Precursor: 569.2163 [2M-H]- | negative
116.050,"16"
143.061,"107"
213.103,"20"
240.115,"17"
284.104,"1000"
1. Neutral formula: C15H15N3O3
2. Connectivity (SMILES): O=C(NC1CC(C(=O)O)C1)c1cnn(-c2ccccc2)c1
3. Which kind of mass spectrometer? Bruker timsTOF Pro 2
4. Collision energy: stepped 20/40/60 eV
5. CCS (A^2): 239.7
